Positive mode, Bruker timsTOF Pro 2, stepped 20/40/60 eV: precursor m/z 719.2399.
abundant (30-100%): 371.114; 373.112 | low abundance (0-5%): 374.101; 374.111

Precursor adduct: [2M+Na]+
Write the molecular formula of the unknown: C18H21ClN2O3
How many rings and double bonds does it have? 9
